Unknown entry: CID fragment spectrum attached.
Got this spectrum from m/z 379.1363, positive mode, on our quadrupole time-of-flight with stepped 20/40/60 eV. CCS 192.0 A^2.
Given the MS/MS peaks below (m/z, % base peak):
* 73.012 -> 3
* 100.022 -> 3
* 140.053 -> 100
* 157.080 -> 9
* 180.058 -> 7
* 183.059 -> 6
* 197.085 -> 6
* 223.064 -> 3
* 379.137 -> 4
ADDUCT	[M+H]+
NEUTRAL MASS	378.1281
PRECURSOR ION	C18H24ClN4OS+
FRAGMENTS	180.058 C8H10N3S+; 157.080 C7H13N2S+; 140.053 C7H10NS+
FORMULA	C18H23ClN4OS
RDBE	9
GROUPS	aniline nitrogen, urea, benzene ring, pyrrolidine, thiazole, aryl chloride
SMILES	Cc1cnc(C(C)(C)NC(=O)NC2CCN(c3cccc(Cl)c3)C2)s1
